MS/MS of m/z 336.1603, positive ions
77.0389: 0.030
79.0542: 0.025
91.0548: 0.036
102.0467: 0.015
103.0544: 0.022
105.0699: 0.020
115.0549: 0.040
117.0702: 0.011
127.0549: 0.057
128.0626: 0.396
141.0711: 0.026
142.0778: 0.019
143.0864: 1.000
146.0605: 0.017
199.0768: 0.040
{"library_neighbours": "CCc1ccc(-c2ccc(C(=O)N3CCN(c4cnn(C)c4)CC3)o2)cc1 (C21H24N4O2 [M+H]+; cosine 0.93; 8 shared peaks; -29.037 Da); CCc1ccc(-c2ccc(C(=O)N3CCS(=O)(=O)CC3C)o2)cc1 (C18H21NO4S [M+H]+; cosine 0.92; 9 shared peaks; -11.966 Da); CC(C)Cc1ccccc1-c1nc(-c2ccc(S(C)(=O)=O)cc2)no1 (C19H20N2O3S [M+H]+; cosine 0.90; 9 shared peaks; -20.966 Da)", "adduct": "[M+H]+", "formula": "C21H21NO3", "smiles": "CCc1ccc(-c2ccc(C(=O)Nc3cc(CO)ccc3C)o2)cc1", "instrument": "Bruker timsTOF Pro 2", "collision_energy": "60 eV", "ccs": "190.0"}
